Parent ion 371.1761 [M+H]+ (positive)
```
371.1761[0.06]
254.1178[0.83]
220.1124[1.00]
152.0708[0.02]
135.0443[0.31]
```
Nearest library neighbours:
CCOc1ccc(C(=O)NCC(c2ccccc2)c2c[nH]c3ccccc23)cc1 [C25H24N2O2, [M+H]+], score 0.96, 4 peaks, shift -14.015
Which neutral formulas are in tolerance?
C19H25F3N2S (-0.6 ppm), C16H24ClFN6O (+1.1 ppm), C24H22N2O2 (+1.9 ppm), C13H25ClF2N6O2 (-2.0 ppm), C16H26N4O4S (+3.6 ppm); 37 CHNOPSFCl formulas within 5 ppm
So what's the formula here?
C24H22N2O2
Note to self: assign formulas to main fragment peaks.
254.1178 C16H16NO2+, 220.1124 C16H14N+, 135.0443 C8H7O2+
Hallmark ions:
135.0443 = methylenedioxybenzyl or methoxybenzoyl
What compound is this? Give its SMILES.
COc1cccc(C(=O)NCC(c2ccccc2)c2c[nH]c3ccccc23)c1
Molecule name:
N-[2-(1H-indol-3-yl)-2-phenylethyl]-3-methoxybenzamide
Instrument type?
Orbitrap ID-X
Energy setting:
NCE 15%
